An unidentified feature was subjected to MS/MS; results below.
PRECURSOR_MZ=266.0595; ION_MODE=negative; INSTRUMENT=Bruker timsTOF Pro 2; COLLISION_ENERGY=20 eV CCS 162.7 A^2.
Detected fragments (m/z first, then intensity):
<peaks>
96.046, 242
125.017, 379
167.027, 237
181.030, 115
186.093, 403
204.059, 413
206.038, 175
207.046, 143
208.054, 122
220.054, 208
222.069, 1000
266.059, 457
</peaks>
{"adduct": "[M-H]-", "formula": "C13H14ClNO3", "smiles": "C=CCN(CC(=O)O)C(=O)c1ccc(Cl)c(C)c1"}
